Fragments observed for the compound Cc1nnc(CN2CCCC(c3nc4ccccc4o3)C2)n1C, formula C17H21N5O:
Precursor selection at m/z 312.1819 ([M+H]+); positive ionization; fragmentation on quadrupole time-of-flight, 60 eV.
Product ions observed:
65.039 3
68.050 2
80.050 2
81.058 2
93.034 10
96.081 33
98.072 5
117.071 2
120.045 4
127.055 2
132.045 10
144.081 7
146.061 100
157.053 4
158.060 4
170.061 11
172.077 34
186.092 7
215.118 4
CCS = 172.9
